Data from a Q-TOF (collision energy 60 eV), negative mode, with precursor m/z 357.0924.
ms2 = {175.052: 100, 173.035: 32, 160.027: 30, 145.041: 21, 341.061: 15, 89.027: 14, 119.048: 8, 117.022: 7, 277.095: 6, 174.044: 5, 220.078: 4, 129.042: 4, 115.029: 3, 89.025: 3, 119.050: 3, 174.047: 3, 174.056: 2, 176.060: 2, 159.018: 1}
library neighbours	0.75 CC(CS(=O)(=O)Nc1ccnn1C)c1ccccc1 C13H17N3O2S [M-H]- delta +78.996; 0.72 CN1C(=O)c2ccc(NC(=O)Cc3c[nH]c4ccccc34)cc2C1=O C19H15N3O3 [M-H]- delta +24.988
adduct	[M-H]-
neutral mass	358.0987
formula	C18H18N2O4S
groups	imide, aniline nitrogen, sulfonamide, benzene ring
smiles	N1(C)C(=O)c2cccc(NS(=O)(=O)c3cccc(C(C)C)c3)c2C1=O
